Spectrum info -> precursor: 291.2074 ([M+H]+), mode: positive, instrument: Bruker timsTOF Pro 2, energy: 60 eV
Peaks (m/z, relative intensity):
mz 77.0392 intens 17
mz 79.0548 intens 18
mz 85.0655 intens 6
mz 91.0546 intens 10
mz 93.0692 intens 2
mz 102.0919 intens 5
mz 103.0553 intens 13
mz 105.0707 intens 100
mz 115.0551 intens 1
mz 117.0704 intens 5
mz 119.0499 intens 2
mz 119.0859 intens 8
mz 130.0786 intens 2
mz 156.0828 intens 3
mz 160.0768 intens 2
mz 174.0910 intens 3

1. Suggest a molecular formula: C17H26N2O2
2. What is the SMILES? Cc1ccc(C(C)(C)CNC(=O)NC2CCOCC2)cc1
